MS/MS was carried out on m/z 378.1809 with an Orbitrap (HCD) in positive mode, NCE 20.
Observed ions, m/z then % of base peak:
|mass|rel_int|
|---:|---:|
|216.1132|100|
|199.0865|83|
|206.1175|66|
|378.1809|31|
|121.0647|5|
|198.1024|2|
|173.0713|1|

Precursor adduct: [M+H]+. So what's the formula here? C22H23N3O3. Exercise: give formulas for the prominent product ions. 216.1132 C12H14N3O+; 206.1175 C12H16NO2+; 199.0865 C12H11N2O+; 121.0647 C8H9O+. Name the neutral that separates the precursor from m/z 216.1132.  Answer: C10H10O2. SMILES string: COc1ccc(CCC(=O)NCCn2nc(-c3ccccc3)ccc2=O)cc1.
